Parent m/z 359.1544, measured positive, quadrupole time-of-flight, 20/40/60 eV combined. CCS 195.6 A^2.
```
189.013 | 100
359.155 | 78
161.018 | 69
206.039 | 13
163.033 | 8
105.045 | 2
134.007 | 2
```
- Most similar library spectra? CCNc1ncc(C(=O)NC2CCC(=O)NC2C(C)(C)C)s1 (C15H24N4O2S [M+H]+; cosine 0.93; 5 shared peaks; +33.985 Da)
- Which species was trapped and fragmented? [M+H]+
- Candidate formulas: C26H18N2 (+0.3 ppm), C18H22N4O2S (+2.2 ppm), C14H28ClFN2O3S (-6.1 ppm); 77 CHNOPSFCl formulas within 10 ppm
- What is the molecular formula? C18H22N4O2S
- Rings/DBs: 10
- Molecular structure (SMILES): CC(C)(C)C1NC(=O)CCC1NC(=O)c1cnc(-c2ccccn2)s1
